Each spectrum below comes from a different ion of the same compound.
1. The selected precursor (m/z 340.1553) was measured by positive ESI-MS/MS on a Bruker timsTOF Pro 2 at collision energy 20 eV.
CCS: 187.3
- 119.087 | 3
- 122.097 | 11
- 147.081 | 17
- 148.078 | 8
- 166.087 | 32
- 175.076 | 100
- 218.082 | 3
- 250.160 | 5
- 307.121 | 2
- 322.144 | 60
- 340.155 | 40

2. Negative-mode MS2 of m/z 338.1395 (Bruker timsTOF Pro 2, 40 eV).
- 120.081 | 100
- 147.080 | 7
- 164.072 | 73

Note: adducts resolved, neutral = 339.1480 from 340.1553 as [M+H]+; 339.1468 from 338.1395 as [M-H]-.
Formula	C20H21NO4
Fragments	from the [M-H]- precursor, 164.072 C9H10NO2-; 147.080 C10H11O-; 120.081 C8H10N-
Smiles	Cc1cc2c(cc1C)C(C(=O)Nc1cc(C(=O)O)c(C)cc1C)CO2
